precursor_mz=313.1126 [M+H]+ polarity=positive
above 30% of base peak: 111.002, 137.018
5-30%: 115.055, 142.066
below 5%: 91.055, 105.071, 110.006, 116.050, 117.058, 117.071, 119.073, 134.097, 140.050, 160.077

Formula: C16H16N4OS
Determine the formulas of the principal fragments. 142.066 C10H8N+; 137.018 C6H5N2S+; 117.071 C9H9+; 115.055 C9H7+; 91.055 C7H7+
Title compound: N-({imidazo[2,1-b][1,3]thiazol-6-yl}methyl)-1,2,3,4-tetrahydroisoquinoline-2-carboxamide
Assigned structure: O=C(NCc1cn2ccsc2n1)N1CCc2ccccc2C1
MS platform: Bruker timsTOF Pro 2
Energy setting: 60 eV
Collision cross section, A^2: 176.4
